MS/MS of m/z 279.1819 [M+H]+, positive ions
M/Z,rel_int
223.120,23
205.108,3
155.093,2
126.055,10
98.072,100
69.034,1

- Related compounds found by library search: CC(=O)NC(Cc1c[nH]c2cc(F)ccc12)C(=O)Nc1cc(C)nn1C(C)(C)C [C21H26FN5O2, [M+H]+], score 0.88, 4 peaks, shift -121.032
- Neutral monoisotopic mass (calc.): 278.1743
- Assigned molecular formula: C14H22N4O2
- Best-matching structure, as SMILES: Cc1cc(NC(=O)CNC(=O)C2CC2)n(C(C)(C)C)n1
- Molecule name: N-(1-tert-butyl-3-methyl-1H-pyrazol-5-yl)-2-(cyclopropylformamido)acetamide
- Instrument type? Bruker timsTOF Pro 2
- Collision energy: 20 eV
- CCS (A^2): 166.9
